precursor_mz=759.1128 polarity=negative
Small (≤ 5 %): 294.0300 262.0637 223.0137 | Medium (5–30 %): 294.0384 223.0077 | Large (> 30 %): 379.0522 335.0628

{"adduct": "[2M-H]-", "formula": "C17H17ClN2O4S", "smiles": "O=C(O)c1csc(CNC(=O)C2(c3cccc(Cl)c3)CCOCC2)n1", "instrument": "Bruker timsTOF Pro 2", "collision_energy": "40 eV", "ccs": "265.1"}
